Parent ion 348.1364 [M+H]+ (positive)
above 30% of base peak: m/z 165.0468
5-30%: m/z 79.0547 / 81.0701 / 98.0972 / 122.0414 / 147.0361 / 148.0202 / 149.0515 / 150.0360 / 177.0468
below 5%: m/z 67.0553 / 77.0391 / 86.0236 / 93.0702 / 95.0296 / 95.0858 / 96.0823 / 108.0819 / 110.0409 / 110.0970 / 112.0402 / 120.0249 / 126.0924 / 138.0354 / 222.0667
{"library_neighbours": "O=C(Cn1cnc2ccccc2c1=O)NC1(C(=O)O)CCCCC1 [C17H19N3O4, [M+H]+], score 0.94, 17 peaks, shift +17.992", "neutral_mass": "347.1281", "formula": "C17H18FN3O4", "precursor_ion": "C17H19FN3O4+", "fragments": "165.0468 C8H6FN2O+; 148.0202 C8H3FNO+; 147.0361 C8H4FN2+; 98.0972 C6H12N+; 81.0701 C6H9+", "diagnostic_ions": "77.0391 = phenyl", "smiles": "C1(NC(=O)Cn2cnc3ccc(F)cc3c2=O)(C(=O)O)CCCCC1", "instrument": "Bruker timsTOF Pro 2", "collision_energy": "60 eV", "ccs": "182.2"}
